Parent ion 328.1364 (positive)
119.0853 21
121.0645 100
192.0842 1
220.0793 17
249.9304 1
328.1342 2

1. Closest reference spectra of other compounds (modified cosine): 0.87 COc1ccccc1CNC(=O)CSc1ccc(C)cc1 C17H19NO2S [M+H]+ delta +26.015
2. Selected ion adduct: [M+H]+
3. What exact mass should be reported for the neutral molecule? 327.1293
4. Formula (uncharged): C19H21NO2S
5. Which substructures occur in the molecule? lactam, methoxy, thioether, benzene ring
6. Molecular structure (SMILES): CCc1ccc(C2SCC(=O)N2Cc2ccc(OC)cc2)cc1
7. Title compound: 2-(4-ethylphenyl)-3-(4-methoxybenzyl)-1,3-thiazolidin-4-one
8. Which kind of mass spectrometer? Orbitrap ID-X
9. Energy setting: merged NCE 15/20/60
